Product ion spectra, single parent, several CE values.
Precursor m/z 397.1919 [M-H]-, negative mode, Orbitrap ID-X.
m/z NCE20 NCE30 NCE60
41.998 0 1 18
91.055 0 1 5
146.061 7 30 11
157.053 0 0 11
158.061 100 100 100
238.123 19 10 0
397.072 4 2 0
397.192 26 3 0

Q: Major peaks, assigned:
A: 238.123 C16H16NO-; 158.061 C10H8NO-; 157.053 C10H7NO-; 146.061 C9H8NO-; 41.998 CNO-
Q: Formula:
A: C26H26N2O2
Q: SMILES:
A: CC(NC(=O)C(Cc1ccccc1)Cc1ccccc1)c1ccc2c(c1)CC(=O)N2
